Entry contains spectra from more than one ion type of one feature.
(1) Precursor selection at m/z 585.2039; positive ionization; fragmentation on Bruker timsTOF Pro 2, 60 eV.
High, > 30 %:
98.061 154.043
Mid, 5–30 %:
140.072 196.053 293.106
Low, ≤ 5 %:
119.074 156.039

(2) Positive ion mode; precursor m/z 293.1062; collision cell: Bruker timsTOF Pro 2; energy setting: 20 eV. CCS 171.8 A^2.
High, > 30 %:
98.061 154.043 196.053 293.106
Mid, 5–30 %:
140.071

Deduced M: 292.0983 from 585.2039 as [2M+H]+; 292.0989 from 293.1062 as [M+H]+.
1. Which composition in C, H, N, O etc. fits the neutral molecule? C15H17ClN2O2
2. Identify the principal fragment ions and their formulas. from the [2M+H]+ precursor, 293.106 C15H18ClN2O2+; 196.053 C10H11ClNO+; 154.043 C8H9ClN+; 140.072 C7H10NO2+; 98.061 C5H8NO+
3. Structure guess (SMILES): O=C1CCCC(CC(=O)N2CCc3ccc(Cl)cc32)N1
